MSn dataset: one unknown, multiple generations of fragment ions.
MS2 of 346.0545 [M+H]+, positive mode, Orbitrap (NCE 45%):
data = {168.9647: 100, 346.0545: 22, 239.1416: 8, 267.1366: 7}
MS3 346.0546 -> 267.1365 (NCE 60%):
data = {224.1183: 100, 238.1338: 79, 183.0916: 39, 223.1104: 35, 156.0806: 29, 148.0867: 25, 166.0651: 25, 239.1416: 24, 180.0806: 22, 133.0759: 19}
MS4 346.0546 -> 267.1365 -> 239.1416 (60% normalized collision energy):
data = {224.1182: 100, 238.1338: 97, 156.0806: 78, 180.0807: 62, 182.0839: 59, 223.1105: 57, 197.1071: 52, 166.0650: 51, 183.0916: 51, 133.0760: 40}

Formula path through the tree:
C16H17BrN3O+ -(Br)-> C16H17N3O+ -(CO)-> C15H17N3+
formula	C16H16BrN3O
smiles	c1cc(CN2C(=O)CCc3c(C)nc(C)nc32)ccc1Br
